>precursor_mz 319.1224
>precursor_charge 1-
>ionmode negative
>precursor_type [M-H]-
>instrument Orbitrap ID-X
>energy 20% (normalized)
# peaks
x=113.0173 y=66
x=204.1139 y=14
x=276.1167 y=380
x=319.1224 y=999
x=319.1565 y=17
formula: C15H20N4O2S
groups: amide; thiazole
smiles: CC(C)CC(C(=O)Nc1nc(CC(N)=O)cs1)n1cccc1
